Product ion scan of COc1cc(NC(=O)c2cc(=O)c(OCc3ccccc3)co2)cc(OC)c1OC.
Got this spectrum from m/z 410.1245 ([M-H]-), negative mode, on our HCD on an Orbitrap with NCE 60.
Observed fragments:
LARGE (>30%): 82.0054 [C4H2O2-], 110.0003 [C5H2O3-]
MEDIUM (5-30%): 218.0086, 246.0035, 261.0269, 289.0221
SMALL (<5%): 44.9977, 163.0267, 190.0137, 202.0136, 229.0007, 230.0087, 273.9984
